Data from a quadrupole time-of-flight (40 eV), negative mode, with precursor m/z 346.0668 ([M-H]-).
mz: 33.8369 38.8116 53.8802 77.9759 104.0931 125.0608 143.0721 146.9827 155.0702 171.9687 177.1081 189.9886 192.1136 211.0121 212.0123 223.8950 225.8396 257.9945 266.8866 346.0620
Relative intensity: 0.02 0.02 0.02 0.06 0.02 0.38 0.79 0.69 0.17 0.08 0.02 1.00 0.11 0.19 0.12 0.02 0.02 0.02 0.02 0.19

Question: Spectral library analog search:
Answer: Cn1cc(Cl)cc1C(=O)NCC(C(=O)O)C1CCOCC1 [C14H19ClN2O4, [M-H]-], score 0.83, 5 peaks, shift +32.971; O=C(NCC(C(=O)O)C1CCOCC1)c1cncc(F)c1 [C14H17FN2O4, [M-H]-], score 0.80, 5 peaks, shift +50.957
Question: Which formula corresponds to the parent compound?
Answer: C15H16ClF2NO4
Question: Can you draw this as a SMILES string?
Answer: c1c(F)c(F)cc(Cl)c1C(=O)NCC(C(=O)O)C1CCOCC1
Question: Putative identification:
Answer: 3-[(2-chloro-4,5-difluorophenyl)formamido]-2-(oxan-4-yl)propanoic acid
